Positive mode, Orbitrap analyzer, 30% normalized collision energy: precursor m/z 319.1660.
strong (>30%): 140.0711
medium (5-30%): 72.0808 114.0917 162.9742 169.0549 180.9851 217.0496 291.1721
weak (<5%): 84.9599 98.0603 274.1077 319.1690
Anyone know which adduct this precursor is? [M+H]+
Chemical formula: C17H22N2O4
Which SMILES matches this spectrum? CCCOc1ccccc1N1C(=O)CC(N2CCOCC2)C1=O
Identify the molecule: 3-(4-morpholinyl)-1-(2-propoxyphenyl)-2,5-pyrrolidinedione
